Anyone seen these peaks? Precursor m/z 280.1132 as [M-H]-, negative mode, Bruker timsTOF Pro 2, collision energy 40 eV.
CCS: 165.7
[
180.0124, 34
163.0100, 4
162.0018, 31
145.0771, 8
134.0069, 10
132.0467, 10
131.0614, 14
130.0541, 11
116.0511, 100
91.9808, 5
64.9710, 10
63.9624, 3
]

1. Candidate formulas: C11H13F2N7 (+1.5 ppm), C13H19N3O2S (+2.4 ppm), C8H20ClN7S (+5.5 ppm); 20 CHNOPSFCl formulas within 10 ppm
2. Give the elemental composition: C13H19N3O2S
3. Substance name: N-(2-aminopentyl)-5-cyano-2-methylbenzene-1-sulfonamide
4. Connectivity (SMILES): CCCC(N)CNS(=O)(=O)c1cc(C#N)ccc1C
